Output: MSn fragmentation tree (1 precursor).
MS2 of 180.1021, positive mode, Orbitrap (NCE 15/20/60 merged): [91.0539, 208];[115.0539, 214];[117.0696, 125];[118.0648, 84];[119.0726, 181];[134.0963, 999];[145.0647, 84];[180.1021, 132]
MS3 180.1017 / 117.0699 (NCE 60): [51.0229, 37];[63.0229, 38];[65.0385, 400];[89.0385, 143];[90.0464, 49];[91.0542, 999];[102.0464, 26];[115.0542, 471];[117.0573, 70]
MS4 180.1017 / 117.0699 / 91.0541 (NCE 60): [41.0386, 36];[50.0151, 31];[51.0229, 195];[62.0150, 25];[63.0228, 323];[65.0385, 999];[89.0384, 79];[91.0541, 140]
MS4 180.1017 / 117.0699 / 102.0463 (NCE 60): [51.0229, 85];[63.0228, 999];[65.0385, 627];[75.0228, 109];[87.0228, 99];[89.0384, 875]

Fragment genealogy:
C10H14NO2+, minus CH5NO2 gives C9H9+, minus C2H2 gives C7H7+
C10H14NO2+, minus CH5NO2 gives C9H9+, minus CH3 gives C8H6+
{"adduct": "[M+H]+", "formula": "C10H13NO2", "class": "Organic acids and derivatives > Carboxylic acids and derivatives", "smiles": "c1ccc(C)cc1CC(N)C(=O)O", "name": "3-Methyl-L-phenylalanine"}
